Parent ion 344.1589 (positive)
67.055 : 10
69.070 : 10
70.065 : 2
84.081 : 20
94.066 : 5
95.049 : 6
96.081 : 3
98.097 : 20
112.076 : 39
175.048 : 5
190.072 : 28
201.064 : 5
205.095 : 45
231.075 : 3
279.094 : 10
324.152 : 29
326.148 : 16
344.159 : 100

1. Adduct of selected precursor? [M+H]+
2. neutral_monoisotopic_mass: 343.1508
3. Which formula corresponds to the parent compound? C16H20F3N3O2
4. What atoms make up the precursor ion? C16H21F3N3O2+
5. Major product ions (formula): 326.148 C16H19F3N3O+; 324.152 C16H20F2N3O2+; 205.095 C9H12F3N2+; 190.072 C8H9F3N2+; 112.076 C6H10NO+; 98.097 C6H12N+; 84.081 C5H10N+; 69.070 C5H9+
6. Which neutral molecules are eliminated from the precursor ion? H2O (water) to 326.148, FH (hydrogen fluoride) to 324.152
7. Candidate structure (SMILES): CN(C)c1ccc(C(F)(F)F)cc1NC(=O)C1CCCCC(=O)N1
8. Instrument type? Bruker timsTOF Pro 2
9. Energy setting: stepped 20/40/60 eV
10. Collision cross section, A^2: 179.6
